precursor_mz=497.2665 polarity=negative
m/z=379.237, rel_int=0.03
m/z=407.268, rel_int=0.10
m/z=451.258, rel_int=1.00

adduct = [M+HCOO]-
candidate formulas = C27H36N2O4 (+1.7 ppm), C26H41ClO4 (-2.3 ppm), C24H40ClF3O2 (+3.1 ppm), C19H40N4O6S (+3.2 ppm), C17H34F6N6O (-3.4 ppm); 41 CHNOPSFCl formulas within 5 ppm
formula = C27H36N2O4
fragments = 451.258 C27H35N2O4-
np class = Terpenoids > Diterpenoids > Abietane diterpenoids
smiles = CCOc1cc(CC(=O)NC(CC(C)C)c2ccccc2N2CCCCC2)ccc1C(=O)O
name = Repaglinide
reported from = Salvia regla
instrument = Orbitrap ID-X
collision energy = NCE 15
